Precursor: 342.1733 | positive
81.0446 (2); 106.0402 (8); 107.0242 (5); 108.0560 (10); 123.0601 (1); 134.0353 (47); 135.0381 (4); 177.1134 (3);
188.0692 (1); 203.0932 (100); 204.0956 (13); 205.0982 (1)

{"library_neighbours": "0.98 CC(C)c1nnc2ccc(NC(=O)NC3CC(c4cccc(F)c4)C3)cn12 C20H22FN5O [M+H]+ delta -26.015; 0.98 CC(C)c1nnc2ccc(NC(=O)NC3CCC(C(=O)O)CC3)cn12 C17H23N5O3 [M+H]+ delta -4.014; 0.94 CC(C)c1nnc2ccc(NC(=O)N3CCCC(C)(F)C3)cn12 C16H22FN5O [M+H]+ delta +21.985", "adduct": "[M+H]+", "candidate_formulas": "C15H21F2N5O2 (-0.9 ppm), C10H27N7O2S2 (-2.2 ppm), C18H20FN5O (+2.4 ppm), C12H22F3N5O3 (-4.3 ppm), C15H30ClFNO2P (-7.8 ppm); 37 CHNOPSFCl formulas within 10 ppm", "formula": "C18H20FN5O", "fragments": "203.0932 C10H11N4O+", "smiles": "CC(C)c1nnc2ccc(NC(=O)NCCc3cccc(F)c3)cn12", "instrument": "Bruker timsTOF Pro 2", "collision_energy": "40 eV", "ccs": "182.4"}
